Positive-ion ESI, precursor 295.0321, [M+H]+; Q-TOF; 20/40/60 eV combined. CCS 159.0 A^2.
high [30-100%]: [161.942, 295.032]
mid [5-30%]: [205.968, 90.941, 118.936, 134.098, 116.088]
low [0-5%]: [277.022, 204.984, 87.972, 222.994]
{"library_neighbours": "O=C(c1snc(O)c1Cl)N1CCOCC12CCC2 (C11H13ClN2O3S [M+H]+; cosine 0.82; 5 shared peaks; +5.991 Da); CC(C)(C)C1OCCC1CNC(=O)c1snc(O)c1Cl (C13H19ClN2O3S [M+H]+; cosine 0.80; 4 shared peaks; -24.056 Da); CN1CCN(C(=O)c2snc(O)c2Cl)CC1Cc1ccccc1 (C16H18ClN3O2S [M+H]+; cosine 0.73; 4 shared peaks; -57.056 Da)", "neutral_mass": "294.0241", "formula": "C10H12ClFN2O3S", "fragments": "205.968 C6H5ClNO3S+, 134.098 C6H13FNO+, 116.088 C6H11FN+", "smiles": "O=C(c1snc(O)c1Cl)N1CCOC(CCF)C1", "name": "4-chloro-5-[2-(2-fluoroethyl)morpholine-4-carbonyl]-1,2-thiazol-3-ol"}
